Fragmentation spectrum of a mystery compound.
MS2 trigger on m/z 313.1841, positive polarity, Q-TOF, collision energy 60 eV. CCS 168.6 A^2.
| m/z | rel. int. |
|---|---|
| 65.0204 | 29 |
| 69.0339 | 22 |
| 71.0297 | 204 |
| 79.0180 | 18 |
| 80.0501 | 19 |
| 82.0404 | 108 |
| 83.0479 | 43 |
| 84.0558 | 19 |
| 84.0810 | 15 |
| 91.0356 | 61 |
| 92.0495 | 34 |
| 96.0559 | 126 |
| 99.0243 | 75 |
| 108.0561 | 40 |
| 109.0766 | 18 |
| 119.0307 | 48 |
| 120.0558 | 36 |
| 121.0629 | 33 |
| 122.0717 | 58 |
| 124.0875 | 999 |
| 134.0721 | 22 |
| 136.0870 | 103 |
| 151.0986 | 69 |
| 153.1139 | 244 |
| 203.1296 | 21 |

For [M+H]+ the neutral molecule weighs 313.1841 - 1.0073 = 312.1768.
Note: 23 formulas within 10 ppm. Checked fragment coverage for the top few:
C10H20N10O2 -0.8 ppm, 84%
C15H22F2N4O +2.1 ppm, 100%
C13H27F2N2O2P -3.2 ppm, 93%
C15H25FN4S -5.0 ppm, 93%
C18H21FN4 +5.8 ppm, 96%
Assigning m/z 91.0356 as C4H5F2+ works for C15H22F2N4O; the same peak has no subformula in C18H21FN4.
With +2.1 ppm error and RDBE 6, C15H22F2N4O fits the fragments better than the alternatives.
Here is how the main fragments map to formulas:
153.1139 C7H13N4+, loss of C8H10F2O
124.0875 C6H10N3+, loss of C9H13F2NO
96.0559 C4H6N3+, loss of C11H17F2NO
82.0404 C3H4N3+, loss of C12H19F2NO
71.0297 C4H4F+, loss of C11H19FN4O
This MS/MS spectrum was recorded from CC(C)n1cnnc1C1CCCN(C(=O)C2C(C)C2(F)F)C1, which has the formula C15H22F2N4O.
